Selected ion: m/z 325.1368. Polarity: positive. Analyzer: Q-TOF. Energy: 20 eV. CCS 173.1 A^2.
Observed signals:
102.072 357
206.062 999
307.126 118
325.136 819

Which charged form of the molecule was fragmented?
[M+H]+
State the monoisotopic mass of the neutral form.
324.1285
Calculated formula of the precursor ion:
C16H19F2N2O3+
Exercise: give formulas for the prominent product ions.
307.126 C16H17F2N2O2+, 102.072 C5H9FN+
Propose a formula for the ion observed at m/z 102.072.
C5H9FN+
Neutral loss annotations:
H2O (water) to 307.126
Identify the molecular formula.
C16H18F2N2O3
Unsaturation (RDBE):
8
Moieties:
amide, lactam, alcohol, benzene ring, pyrrolidine, aryl fluoride
Q: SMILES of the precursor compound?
O=C1CCCN1c1ccc(F)c(C(=O)N2CC(F)CC2CO)c1
